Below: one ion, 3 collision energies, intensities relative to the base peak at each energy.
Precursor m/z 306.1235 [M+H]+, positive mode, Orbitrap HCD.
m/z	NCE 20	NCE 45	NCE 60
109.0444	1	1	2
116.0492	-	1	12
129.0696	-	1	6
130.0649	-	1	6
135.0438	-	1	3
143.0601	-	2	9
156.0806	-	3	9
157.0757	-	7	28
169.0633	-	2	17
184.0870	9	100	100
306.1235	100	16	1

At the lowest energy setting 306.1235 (C18H16N3O2+) is the base peak; at the highest, 184.0870 (C11H10N3+) is.
Fragments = 184.0870 C11H10N3+; 169.0633 C10H7N3+; 157.0757 C10H9N2+; 116.0492 C8H6N+
Formula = C18H15N3O2
Smiles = Cc1cc2n(n1)C(c1ccc3c(c1)OCO3)Nc1ccccc1-2
Name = 5-Benzo[1,3]dioxol-5-yl-2-methyl-5,6-dihydro-pyrazolo[1,5-c]quinazoline
